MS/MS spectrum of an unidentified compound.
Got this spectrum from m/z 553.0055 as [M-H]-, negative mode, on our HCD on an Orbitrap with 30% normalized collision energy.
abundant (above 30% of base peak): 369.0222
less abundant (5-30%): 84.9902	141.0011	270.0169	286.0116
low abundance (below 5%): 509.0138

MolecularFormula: C21H13ClF6N2O5S
Annotated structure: C(c1ccc(OC(F)(F)F)cc1)N(c1ncc(C(F)(F)F)cc1Cl)S(=O)(=O)c1ccc(C(=O)O)cc1
